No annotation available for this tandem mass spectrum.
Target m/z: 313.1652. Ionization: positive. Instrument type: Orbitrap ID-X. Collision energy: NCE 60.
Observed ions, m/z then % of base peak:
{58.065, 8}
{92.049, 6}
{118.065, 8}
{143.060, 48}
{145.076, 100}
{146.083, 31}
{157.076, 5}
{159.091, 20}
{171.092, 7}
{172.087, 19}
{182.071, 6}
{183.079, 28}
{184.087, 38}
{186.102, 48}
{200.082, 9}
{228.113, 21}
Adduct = [M+H]+
Formula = C17H20N4O2
Groups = amide; aniline nitrogen; benzene ring; morpholine
Smiles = Cc1nc2ccccc2nc1N1CCOC(C(=O)NC2CC2)C1
